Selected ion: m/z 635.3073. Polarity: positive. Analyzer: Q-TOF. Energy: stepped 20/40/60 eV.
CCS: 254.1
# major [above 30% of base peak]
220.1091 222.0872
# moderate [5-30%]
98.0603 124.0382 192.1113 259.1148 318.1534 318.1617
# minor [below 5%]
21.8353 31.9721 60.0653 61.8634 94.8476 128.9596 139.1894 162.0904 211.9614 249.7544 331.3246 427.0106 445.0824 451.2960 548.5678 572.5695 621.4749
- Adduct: [2M+H]+
- What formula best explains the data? C15H19N5O3
- Precursor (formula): C30H39N10O6+
- Main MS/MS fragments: 222.0872 C10H12N3O3+; 220.1091 C11H14N3O2+; 192.1113 C10H14N3O+; 124.0382 C6H6NO2+; 98.0603 C5H8NO+
- Resolved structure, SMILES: Cc1conc1NC(=O)C1CC(=O)N(C)C1c1cnn(C)c1C
